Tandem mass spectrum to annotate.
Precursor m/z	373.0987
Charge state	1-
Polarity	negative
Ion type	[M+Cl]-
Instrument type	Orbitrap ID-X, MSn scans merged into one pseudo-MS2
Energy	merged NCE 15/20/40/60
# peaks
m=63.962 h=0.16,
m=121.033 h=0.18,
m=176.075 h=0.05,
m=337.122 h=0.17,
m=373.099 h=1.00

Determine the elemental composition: C16H22N2O4S. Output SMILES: C(C)(C)CS(=O)(=O)C1CN(C(=O)CNC(=O)c2ccccc2)C1.
